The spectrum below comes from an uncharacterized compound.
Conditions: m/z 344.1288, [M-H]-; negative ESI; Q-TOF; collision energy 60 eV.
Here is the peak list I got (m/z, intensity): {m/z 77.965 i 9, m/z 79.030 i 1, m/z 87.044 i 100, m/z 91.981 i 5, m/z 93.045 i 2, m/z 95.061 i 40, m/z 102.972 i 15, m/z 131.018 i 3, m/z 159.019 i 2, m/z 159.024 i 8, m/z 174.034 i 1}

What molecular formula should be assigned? C14H23N3O5S. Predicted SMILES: CCn1cc(S(=O)(=O)N2CCC(O)(C(C)(C)C(=O)O)CC2)cn1. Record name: 2-{1-[(1-ethyl-1H-pyrazol-4-yl)sulfonyl]-4-hydroxypiperidin-4-yl}-2-methylpropanoic acid.
